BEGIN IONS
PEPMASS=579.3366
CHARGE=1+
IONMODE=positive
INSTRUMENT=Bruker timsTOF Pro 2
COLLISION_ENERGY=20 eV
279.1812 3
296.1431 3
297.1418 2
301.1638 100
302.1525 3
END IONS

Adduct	[2M+Na]+
Formula	C14H22N4O2
